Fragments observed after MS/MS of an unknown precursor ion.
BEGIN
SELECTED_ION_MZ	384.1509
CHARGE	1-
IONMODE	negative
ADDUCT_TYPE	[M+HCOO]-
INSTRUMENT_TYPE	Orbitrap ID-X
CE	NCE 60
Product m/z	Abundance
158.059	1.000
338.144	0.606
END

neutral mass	339.1518
precursor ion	C19H22N5O2S-
fragments	338.144 C18H20N5S-
neutral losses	CH2O2 (formic acid from the adduct) to 338.144
formula	C18H21N5S
rdbe	11
groups	tertiary amine, pyridine, piperidine, thiophene, pyrimidine
smiles	n1cnc2cnccc2c1NCCN1CCC(c2cccs2)CC1
